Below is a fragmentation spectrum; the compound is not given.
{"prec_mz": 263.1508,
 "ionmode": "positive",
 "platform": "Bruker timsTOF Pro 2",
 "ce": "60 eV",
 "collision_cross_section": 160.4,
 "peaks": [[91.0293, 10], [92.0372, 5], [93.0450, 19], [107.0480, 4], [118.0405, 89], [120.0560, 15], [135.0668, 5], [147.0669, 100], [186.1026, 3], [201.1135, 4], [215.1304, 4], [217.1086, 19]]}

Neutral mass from [M+H]+: 263.1508 - 1.0073 = 262.1435 Da.
Of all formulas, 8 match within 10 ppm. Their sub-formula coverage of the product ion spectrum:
C13H18N4O2 +2.1 ppm, 100%
C11H23N2O3P -4.2 ppm, 86%
C12H23ClN2O2 -4.9 ppm, 86%
Chosen: C13H18N4O2. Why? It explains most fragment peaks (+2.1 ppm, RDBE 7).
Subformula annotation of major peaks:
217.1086 C11H13N4O+, loss of C2H6O
215.1304 C12H15N4+, loss of CH4O2
201.1135 C11H13N4+, loss of C2H6O2
186.1026 C11H12N3+, loss of C2H7NO2
147.0669 C7H7N4+, loss of C6H12O2
135.0668 C6H7N4+, loss of C7H12O2
120.0560 C6H6N3+, loss of C7H13NO2
118.0405 C6H4N3+, loss of C7H15NO2
107.0480 C7H7O+, loss of C6H12N4O
Here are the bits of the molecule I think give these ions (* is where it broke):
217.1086 *OC1(*)CCN(c2ncnc3[nH]ccc23)CC1
215.1304 *CC1(*)CCN(c2ncnc3[nH]ccc23)CC1
201.1135 *C1(*)CCN(c2ncnc3[nH]ccc23)CC1
135.0668 *N(*)c1ncnc2[nH]ccc12
All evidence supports C13H18N4O2 with the connectivity COC1(CO)CCN(c2ncnc3[nH]ccc23)CC1.
